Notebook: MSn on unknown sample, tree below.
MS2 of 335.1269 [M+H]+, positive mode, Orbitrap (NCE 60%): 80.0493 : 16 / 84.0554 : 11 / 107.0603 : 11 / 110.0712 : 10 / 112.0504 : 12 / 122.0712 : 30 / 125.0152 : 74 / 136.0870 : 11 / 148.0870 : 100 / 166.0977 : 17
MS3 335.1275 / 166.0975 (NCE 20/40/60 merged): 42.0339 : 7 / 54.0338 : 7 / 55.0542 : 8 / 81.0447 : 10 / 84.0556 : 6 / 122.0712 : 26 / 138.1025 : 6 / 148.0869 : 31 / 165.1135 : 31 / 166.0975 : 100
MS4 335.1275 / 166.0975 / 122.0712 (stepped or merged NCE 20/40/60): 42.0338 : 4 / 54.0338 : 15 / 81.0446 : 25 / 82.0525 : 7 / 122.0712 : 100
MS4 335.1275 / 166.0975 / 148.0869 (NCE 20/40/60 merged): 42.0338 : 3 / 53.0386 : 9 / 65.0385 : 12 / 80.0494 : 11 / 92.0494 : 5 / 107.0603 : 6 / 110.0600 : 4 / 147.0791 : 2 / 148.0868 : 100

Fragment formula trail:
C16H20ClN4O2+, minus C8H8ClNO gives C8H12N3O+, minus C2H4O gives C6H8N3+
C16H20ClN4O2+, minus C8H8ClNO gives C8H12N3O+, minus H2O gives C8H10N3+
Q: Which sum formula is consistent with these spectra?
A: C16H19ClN4O2
Q: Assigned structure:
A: c1(C2CCC(CNC(=O)Cc3ccccc3Cl)O2)n[nH]c(C)n1
